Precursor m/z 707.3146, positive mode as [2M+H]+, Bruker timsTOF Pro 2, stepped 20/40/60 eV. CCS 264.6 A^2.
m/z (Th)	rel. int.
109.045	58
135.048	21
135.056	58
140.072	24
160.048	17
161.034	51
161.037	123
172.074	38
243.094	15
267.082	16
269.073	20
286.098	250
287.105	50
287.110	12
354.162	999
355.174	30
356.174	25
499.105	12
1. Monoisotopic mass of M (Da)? 353.1540
2. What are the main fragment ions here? 286.098 C18H12N3O+, 161.034 C8H5N2O2+, 109.045 C7H6F+
3. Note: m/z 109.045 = C7H6F+
4. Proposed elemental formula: C20H20FN3O2
5. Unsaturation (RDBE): 12
6. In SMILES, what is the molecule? O=C(c1ccc2[nH]c(=O)[nH]c2c1)N(Cc1cccc(F)c1)C1CCCC1
